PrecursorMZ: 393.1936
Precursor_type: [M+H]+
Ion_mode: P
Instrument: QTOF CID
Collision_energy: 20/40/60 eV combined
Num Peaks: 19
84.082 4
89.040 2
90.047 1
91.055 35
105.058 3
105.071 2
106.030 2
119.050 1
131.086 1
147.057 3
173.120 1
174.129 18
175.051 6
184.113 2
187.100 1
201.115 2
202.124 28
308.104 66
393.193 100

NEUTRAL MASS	392.1848
CANDIDATE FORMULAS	C19H33FO3S2 (+2.1 ppm), C22H24N4O3 (+3.8 ppm), C24H25FN2O2 (-9.4 ppm); 88 CHNOPSFCl formulas within 10 ppm
FORMULA	C22H24N4O3
PRECURSOR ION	C22H25N4O3+
NEUTRAL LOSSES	C5H11N (piperidine) to 308.104
GROUPS	amide; benzene ring; pyridine; piperidine
SMILES	n1oc2nc(C)cc(C(=O)NCc3ccc(C(=O)N4CCCCC4)cc3)c2c1C
